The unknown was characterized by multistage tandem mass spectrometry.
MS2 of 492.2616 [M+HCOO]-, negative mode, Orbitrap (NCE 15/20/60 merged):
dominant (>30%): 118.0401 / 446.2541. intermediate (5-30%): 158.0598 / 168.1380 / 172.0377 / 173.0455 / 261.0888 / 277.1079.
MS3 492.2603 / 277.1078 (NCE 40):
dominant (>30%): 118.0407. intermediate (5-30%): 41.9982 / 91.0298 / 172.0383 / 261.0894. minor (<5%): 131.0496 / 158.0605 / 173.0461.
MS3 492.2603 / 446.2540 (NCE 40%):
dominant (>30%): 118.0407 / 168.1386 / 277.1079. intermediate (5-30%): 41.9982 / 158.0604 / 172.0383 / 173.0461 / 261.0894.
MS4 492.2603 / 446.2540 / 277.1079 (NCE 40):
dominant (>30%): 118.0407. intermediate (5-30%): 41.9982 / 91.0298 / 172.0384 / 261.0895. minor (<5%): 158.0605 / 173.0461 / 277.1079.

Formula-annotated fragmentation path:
C27H34N5O4-, minus C11H21NO3 gives C16H13N4O-
C27H34N5O4-, minus CH2O2 gives C26H32N5O2-, minus C10H19NO gives C16H13N4O-
- Molecular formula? C26H33N5O2
- In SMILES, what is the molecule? CC(C)C1CCC(C(=O)NC(Cc2ccccc2)C(=O)NCc2nnc3ccccn23)CC1
